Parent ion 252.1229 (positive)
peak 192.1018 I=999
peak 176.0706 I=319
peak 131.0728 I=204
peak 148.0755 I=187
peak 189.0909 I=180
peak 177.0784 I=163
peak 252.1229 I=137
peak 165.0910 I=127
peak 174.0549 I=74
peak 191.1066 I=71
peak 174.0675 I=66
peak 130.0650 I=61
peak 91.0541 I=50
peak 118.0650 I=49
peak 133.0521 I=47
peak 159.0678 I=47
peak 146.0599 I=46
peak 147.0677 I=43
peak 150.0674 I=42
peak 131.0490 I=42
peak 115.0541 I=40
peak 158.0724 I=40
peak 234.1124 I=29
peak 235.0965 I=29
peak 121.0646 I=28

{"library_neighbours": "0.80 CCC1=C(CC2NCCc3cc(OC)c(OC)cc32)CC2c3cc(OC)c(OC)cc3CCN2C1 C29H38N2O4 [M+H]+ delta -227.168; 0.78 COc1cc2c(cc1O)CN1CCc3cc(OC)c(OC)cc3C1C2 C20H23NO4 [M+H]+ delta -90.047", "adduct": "[M+H]+", "neutral_mass": "251.1158", "formula": "C13H17NO4", "class": "Tetrahydroisoquinolines", "groups": "carboxylic acid, methoxy, secondary amine, benzene ring", "smiles": "COc1cc2c(cc1OC)C(CC(=O)O)NCC2", "instrument": "Orbitrap ID-X, MSn scans merged into one pseudo-MS2", "collision_energy": "NCE 20/30/40/60 merged"}
